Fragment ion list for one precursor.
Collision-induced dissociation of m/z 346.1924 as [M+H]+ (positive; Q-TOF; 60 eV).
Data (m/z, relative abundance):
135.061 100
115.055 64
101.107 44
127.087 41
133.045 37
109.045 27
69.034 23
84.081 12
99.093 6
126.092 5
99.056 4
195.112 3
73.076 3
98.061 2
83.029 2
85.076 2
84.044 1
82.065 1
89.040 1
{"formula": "C19H24FN3O2", "smiles": "O=C(NC1CCc2c(F)cccc21)N1CCCN(C(=O)C2CC2)CC1", "name": "4-cyclopropanecarbonyl-N-(4-fluoro-2,3-dihydro-1H-inden-1-yl)-1,4-diazepane-1-carboxamide"}
